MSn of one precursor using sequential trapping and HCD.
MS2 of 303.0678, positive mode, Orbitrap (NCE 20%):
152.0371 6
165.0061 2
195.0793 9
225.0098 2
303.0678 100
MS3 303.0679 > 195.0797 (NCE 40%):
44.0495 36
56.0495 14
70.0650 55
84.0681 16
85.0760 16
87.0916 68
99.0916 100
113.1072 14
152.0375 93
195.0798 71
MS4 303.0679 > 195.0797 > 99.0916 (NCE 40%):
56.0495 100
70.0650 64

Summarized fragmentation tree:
C8H19N2O6S2+ -(C2H4O3S)-> C6H15N2O3S+ -(CH4O3S)-> C5H11N2+
1. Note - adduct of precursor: [M+H]+
2. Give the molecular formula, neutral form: C8H18N2O6S2
3. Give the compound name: PIPES
4. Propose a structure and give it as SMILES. O=S(=O)(O)CCN1CCN(CCS(=O)(=O)O)CC1
